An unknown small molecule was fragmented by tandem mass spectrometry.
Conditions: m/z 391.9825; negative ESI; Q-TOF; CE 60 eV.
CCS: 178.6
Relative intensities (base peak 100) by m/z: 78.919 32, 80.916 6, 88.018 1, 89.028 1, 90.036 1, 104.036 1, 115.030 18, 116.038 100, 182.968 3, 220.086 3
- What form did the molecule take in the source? [M-H]-
- Molecular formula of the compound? C14H12BrN5O2S
- Which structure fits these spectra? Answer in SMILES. n1ncn(-c2cccc(S(=O)(=O)Nc3ccc(Br)c(C)c3)c2)n1
